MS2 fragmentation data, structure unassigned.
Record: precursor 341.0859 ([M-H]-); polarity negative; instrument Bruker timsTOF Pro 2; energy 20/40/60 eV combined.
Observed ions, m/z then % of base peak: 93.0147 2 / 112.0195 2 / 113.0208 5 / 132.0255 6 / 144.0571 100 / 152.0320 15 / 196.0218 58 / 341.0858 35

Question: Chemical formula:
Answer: C17H12F2N4O2
Question: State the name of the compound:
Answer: 2-[(3,5-difluorophenyl)formamido]-N-(quinoxalin-6-yl)acetamide
Question: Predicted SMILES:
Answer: O=C(CNC(=O)c1cc(F)cc(F)c1)Nc1ccc2nccnc2c1
